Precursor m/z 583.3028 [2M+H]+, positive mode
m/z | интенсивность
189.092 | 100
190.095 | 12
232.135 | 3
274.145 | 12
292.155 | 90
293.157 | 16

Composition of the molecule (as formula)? C16H21NO4
Rings/DBs: 7
Structural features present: carboxylic acid; amide; benzene ring
Structure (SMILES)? CC(CC(=O)O)NC(=O)c1ccc(C2CCOCC2)cc1
Which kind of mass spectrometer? Bruker timsTOF Pro 2
Collision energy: stepped 20/40/60 eV
Collision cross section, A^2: 247.4
